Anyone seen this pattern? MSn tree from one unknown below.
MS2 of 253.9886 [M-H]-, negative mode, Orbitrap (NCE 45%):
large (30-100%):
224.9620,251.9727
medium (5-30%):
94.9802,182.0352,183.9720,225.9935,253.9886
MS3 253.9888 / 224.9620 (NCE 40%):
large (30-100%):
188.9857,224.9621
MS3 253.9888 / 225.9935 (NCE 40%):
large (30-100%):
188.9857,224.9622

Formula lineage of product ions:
C10H6Cl2N3O-, minus CH3N gives C9H3Cl2N2O-
C10H6Cl2N3O-, minus CO gives C9H6Cl2N3-
- Neutral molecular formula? C10H7Cl2N3O
- Likely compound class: Diazanaphthalenes / Benzodiazines
- Candidate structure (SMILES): O=C1CN2Cc3c(ccc(Cl)c3Cl)NC2=N1
- Compound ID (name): anagrelide
